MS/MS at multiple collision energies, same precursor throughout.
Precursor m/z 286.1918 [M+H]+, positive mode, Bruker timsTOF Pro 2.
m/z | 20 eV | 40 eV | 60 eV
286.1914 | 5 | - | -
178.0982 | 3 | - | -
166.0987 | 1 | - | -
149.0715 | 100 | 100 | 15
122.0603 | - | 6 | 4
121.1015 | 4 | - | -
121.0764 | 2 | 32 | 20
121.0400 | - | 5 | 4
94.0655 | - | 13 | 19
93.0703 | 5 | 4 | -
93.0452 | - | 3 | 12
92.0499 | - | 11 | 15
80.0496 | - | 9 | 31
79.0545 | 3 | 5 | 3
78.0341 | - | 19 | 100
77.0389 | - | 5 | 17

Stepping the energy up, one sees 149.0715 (C8H9N2O+) lose its lead to 78.0341 (C5H4N+).
{"fragments": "149.0715 C8H9N2O+, 121.0764 C7H9N2+, 94.0655 C6H8N+, 93.0452 C5H5N2+, 92.0499 C6H6N+, 80.0496 C5H6N+, 78.0341 C5H4N+, 77.0389 C6H5+", "formula": "C17H23N3O", "smiles": "CN(C)c1ncccc1C(=O)N1CC2(CCC2)C1C1CC1"}
